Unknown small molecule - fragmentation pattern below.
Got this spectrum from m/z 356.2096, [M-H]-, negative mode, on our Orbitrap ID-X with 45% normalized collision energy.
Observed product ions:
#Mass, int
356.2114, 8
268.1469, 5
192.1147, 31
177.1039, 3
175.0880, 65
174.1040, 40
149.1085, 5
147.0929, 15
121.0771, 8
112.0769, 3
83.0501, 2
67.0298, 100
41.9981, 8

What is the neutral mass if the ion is [M-H]-? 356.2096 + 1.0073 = 357.2169 Da.
At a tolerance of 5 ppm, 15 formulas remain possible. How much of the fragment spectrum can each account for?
C10H29FN9O2P +0.8 ppm, 78%
C19H27N5O2 +1.1 ppm, 100%
C16H28FN5O3 -2.1 ppm, 100%
C17H32N3O3P -3.5 ppm, 100%
C14H28ClN9 +3.5 ppm, 95%
Coverage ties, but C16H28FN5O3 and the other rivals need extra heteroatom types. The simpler C19H27N5O2 is right (+1.1 ppm; RDBE 9).
Product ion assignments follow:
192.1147 C10H14N3O-, loss of C9H12N2O
177.1039 C10H13N2O-, loss of C9H13N3O
175.0880 C10H11N2O-, loss of C9H15N3O
174.1040 C10H12N3-, loss of C9H14N2O2
149.1085 C9H13N2-, loss of C10H13N3O2
147.0929 C9H11N2-, loss of C10H15N3O2
121.0771 C7H9N2-, loss of C12H17N3O2
67.0298 C3H3N2-, loss of C16H23N3O2
41.9981 CNO-, loss of C18H26N4O; cyanate
Fragment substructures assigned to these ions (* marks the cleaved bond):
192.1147 *NC(=O)CCc1n[nH]c2c1CCCC2
177.1039 *C(=O)CCc1n[nH]c2c1CCCC2
175.0880 *C(=O)CCc1n[nH]c2c1CCCC2
149.1085 *CCc1n[nH]c2c1CCCC2
Formula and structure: C19H27N5O2; C1C(Cn2cccn2)CC(O)C1NC(=O)CCc1n[nH]c2c1CCCC2
